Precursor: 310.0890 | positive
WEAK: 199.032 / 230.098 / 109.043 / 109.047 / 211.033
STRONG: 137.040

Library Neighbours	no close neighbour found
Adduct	[M+Na]+
Formula	C13H18FNO3S
Rdbe	5
Smiles	Cc1ccc(C(=O)NCC(C)(C)S(C)(=O)=O)c(F)c1
Instrument	Bruker timsTOF Pro 2
Collision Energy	40 eV
Ccs	167.9
